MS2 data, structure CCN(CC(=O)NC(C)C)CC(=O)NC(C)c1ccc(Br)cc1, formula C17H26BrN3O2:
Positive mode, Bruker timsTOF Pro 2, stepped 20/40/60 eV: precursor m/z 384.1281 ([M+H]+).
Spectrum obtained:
72.0807 ... 0.23 [C4H10N+]
78.0464 ... 0.04 [C6H6+]
103.0546 ... 0.06 [C8H7+]
104.0624 ... 0.60 [C8H8+]
115.0871 ... 0.21 [C5H11N2O+]
157.1342 ... 1.00 [C8H17N2O+]
182.9810 ... 0.41 [C8H8Br+]
202.1557 ... 0.19 [C9H20N3O2+]
297.0602 ... 0.16 [C13H18BrN2O+]
384.1290 ... 0.22 [C17H27BrN3O2+]
